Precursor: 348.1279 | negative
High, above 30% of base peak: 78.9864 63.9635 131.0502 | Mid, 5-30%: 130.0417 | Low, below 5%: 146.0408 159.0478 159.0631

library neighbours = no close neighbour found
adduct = [M-H]-
formula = C18H23NO4S
fragments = 146.0408 C6H10O2S-, 131.0502 C9H7O-, 130.0417 C9H6O-, 78.9864 CH3O2S-, 63.9635 O2S-
smiles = Cc1cccc2oc(C(=O)NCC3(S(C)(=O)=O)CCCCC3)cc12
instrument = Bruker timsTOF Pro 2
collision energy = 60 eV
ccs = 187.3
